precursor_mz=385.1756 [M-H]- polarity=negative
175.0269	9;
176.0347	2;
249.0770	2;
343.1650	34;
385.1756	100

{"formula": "C21H26N2O5", "fragments": "343.1650 C19H23N2O4-, 175.0269 C9H5NO3-", "class": "Benzoxazinones", "smiles": "COc1ccc(CC(C)(C)NCC(O)c2cc(O)cc3c2OCC(=O)N3)cc1", "name": "Olodaterol", "instrument": "Orbitrap ID-X", "collision_energy": "NCE 20%"}
